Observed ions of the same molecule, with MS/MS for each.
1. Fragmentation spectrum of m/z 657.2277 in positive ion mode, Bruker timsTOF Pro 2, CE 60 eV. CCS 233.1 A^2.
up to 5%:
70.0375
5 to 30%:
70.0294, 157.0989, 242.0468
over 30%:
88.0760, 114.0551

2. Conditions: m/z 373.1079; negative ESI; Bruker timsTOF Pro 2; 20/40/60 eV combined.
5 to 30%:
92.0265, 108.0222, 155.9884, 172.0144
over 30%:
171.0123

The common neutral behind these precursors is 328.1102 from 657.2277 as [2M+H]+; 328.1097 from 373.1079 as [M+HCOO]-.
{"formula": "C14H20N2O5S", "fragments": "from the [2M+H]+ precursor, 242.0468 C10H12NO4S+, 157.0989 C7H13N2O2+, 114.0551 C5H8NO2+, 88.0760 C4H10NO+, 70.0294 C3H4NO+", "smiles": "CS(=O)(=O)c1ccc(OCCNC(=O)N2CCOCC2)cc1", "name": "N-[2-(4-methanesulfonylphenoxy)ethyl]morpholine-4-carboxamide"}
